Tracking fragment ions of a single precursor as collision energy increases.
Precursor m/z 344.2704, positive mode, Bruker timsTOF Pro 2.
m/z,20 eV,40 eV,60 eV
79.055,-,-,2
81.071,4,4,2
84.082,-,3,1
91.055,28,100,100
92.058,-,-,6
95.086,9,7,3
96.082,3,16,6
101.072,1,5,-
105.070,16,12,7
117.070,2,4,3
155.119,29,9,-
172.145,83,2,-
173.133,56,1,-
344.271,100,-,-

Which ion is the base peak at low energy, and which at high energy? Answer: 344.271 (C21H34N3O+) and 91.055 (C7H7+), respectively.
1. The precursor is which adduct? [M+H]+
2. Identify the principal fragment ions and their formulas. 173.133 C13H17+, 172.145 C8H18N3O+, 155.119 C8H15N2O+, 105.070 C8H9+, 96.082 C6H10N+, 91.055 C7H7+
3. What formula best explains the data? C21H33N3O
4. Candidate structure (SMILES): CNC(=O)CN1CCC(NC(c2ccccc2)C2CCCCC2)CC1
